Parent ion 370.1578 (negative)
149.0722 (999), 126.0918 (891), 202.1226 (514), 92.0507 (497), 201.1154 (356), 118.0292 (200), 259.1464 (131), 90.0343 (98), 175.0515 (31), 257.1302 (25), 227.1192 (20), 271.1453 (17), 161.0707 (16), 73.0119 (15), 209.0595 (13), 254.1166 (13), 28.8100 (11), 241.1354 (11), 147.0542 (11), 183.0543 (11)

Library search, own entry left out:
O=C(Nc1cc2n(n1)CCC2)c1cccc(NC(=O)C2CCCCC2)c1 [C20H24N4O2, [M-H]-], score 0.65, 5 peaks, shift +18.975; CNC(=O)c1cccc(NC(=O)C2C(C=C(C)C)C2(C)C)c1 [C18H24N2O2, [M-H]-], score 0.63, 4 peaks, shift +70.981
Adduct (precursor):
[M-H]-
Monoisotopic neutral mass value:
371.1667
Possible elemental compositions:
C14H30ClN3O4S (+1.4 ppm), C20H25N3O2S (-4.5 ppm), C10H23ClF5N7 (+7.3 ppm), C10H26N7O6P (-8.5 ppm); 72 CHNOPSFCl formulas within 10 ppm
Which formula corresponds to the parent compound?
C20H25N3O2S
Assigned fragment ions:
202.1226 C13H16NO-; 201.1154 C13H15NO-; 149.0722 C8H9N2O-; 126.0918 C7H12NO-; 92.0507 C6H6N-
Output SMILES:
Cc1ncc(CN(C)C(=O)c2cccc(NC(=O)C3CCCCC3)c2)s1
MS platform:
Bruker timsTOF Pro 2
Collision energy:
60 eV
CCS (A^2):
209.2
